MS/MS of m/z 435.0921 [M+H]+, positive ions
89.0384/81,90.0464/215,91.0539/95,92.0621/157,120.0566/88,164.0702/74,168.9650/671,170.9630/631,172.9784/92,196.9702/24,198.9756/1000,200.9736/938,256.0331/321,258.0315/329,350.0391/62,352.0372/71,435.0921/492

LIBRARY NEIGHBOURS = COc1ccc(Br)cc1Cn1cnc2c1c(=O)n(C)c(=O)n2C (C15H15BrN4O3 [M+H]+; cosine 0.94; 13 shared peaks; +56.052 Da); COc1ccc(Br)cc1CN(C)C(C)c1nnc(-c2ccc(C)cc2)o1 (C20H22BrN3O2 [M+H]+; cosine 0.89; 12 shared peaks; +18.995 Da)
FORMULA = C20H23BrN2O4
GROUPS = amide; methoxy; tertiary amine; benzene ring; aryl bromide
SMILES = COc1ccc(Br)cc1CN(C)C(C)C(=O)Nc1ccc2c(c1)OCCO2
NAME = 2-{[(5-bromo-2-methoxyphenyl)methyl](methyl)amino}-N-(2,3-dihydro-1,4-benzodioxin-6-yl)propanamide
INSTRUMENT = Bruker timsTOF Pro 2
COLLISION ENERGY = 20/40/60 eV combined
CCS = 199.1
